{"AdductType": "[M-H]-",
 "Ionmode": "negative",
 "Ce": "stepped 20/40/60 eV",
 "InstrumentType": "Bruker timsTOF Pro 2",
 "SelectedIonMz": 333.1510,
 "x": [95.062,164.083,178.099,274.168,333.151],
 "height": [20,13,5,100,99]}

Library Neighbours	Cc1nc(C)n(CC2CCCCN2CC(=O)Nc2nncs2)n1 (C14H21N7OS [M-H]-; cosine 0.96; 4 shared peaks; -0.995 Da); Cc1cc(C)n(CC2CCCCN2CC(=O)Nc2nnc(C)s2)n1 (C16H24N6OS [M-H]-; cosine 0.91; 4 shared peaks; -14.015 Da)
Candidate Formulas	C12H23FN6O2S (-1.3 ppm), C14H26F4O2S (-2.1 ppm), C15H22N6OS (+2.1 ppm), C14H24ClFN4O2 (+3.3 ppm), C17H31ClS2 (+8.1 ppm); 42 CHNOPSFCl formulas within 10 ppm
Formula	C15H22N6OS
Smiles	Cc1cc(C)n(CC2CCCCN2CC(=O)Nc2nncs2)n1
Name	2-{2-[(3,5-dimethyl-1H-pyrazol-1-yl)methyl]piperidin-1-yl}-N-(1,3,4-thiadiazol-2-yl)acetamide
